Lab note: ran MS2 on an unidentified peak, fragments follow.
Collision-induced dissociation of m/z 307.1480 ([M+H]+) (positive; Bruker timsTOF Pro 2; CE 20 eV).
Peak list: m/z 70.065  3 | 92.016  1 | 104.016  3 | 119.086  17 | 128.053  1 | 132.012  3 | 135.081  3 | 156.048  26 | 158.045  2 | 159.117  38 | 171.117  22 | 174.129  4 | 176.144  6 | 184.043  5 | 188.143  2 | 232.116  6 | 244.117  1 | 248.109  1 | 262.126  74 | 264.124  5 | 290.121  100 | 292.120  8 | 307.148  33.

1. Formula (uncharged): C16H22N2O2S
2. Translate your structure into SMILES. Cc1ccc(C2CCCN2C(=O)CSCC(N)=O)cc1C
